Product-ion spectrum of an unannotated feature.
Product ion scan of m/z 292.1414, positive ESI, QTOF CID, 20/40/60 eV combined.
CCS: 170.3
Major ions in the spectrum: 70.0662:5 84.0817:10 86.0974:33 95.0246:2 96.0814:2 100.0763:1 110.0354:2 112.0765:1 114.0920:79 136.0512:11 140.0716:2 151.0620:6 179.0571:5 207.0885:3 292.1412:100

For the [M+H]+ case the neutral comes to 292.1414 - 1.0073 = 291.1341 Da.
With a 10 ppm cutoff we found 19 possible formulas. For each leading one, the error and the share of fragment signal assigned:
C10H18FN5O4 -0.5 ppm, 100%
C13H17N5O3 +3.4 ppm, 100%
C9H21F3N3O2P +6.1 ppm, 96%
C8H15F2N9O -9.1 ppm, 94%
Result: C13H17N5O3 (+3.4 ppm, RDBE 8). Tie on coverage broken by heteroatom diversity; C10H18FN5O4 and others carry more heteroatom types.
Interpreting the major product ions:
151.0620 C6H7N4O+, loss of C7H11NO2
136.0512 C6H6N3O+, loss of C7H12N2O2
114.0920 C6H12NO+, loss of C7H6N4O2
86.0974 C5H12N+, loss of C8H6N4O3
84.0817 C5H10N+, loss of C8H8N4O3
Putative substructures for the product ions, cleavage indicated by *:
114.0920 *C1CN(C)CC(C)O1
86.0974 *CN(C)CC(*)C
84.0817 *CN(C)CC(*)C
Candidate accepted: COc1cc(-c2noc(C3CN(C)CC(C)O3)n2)ncn1, C13H17N5O3.
